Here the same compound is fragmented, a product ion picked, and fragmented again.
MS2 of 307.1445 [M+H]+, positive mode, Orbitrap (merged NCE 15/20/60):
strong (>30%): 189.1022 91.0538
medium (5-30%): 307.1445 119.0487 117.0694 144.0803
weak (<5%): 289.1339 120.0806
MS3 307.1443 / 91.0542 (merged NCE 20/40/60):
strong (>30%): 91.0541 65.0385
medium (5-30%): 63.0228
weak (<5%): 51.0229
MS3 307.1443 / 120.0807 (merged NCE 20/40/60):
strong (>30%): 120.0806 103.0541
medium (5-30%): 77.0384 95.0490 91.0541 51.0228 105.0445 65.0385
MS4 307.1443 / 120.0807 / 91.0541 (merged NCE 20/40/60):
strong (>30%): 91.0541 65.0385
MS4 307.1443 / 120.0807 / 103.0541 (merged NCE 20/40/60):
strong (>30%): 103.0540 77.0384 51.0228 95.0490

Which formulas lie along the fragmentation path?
C19H19N2O2+, minus C12H12N2O2 gives C7H7+
C19H19N2O2+, minus C11H9NO2 gives C8H10N+, minus CH3N gives C7H7+
C19H19N2O2+, minus C11H9NO2 gives C8H10N+, minus H3N gives C8H7+
Formula: C19H18N2O2
Smiles: Cc1ccc(-c2cc(CNC(=O)Cc3ccccc3)no2)cc1
